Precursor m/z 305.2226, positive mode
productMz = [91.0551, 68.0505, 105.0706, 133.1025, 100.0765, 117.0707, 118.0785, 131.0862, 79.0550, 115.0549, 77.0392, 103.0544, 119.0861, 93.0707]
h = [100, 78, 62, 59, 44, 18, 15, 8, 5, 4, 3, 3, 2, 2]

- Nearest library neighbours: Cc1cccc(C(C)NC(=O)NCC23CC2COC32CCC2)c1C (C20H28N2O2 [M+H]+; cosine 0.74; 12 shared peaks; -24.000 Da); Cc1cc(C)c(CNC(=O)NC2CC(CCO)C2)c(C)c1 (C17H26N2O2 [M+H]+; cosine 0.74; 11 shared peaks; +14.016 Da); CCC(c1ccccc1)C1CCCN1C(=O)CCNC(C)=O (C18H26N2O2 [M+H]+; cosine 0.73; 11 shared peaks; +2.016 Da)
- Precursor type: [M+H]+
- Mass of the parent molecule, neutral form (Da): 304.2151
- Suggest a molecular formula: C18H28N2O2
- Determine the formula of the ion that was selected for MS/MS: C18H29N2O2+
- Fragmentation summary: 133.1025 C10H13+; 105.0706 C8H9+; 100.0765 C5H10NO+; 91.0551 C7H7+; 68.0505 C4H6N+
- Are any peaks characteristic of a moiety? 91.0551 = benzyl/tropylium; 77.0392 = phenyl
- Proposed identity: (2R,4S)-4-methoxy-N-{1-[4-(propan-2-yl)phenyl]propan-2-yl}pyrrolidine-2-carboxamide
- Canonical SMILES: c1cc(C(C)C)ccc1CC(C)NC(=O)C1CC(OC)CN1
- Instrument: Bruker timsTOF Pro 2
- Which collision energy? 60 eV
- CCS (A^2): 175.2
